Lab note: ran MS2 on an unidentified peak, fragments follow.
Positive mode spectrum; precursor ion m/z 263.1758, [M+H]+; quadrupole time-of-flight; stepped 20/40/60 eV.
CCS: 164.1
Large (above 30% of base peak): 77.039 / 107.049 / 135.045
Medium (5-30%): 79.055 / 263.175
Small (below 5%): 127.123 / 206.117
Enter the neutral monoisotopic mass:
262.1681
Which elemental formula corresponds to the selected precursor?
C15H23N2O2+
Note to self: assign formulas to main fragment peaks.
135.045 C8H7O2+; 107.049 C7H7O+; 79.055 C6H7+; 77.039 C6H5+
m/z 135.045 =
C8H7O2+
What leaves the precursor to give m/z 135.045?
C7H16N2
Which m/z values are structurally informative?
77.039 = phenyl
What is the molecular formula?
C15H22N2O2
Rings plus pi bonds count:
6
Contained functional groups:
amide; phenol; tertiary amine; benzene ring; piperazine
Compound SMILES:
Cc1ccc(O)cc1C(=O)N1CC(C)N(C)CC1C
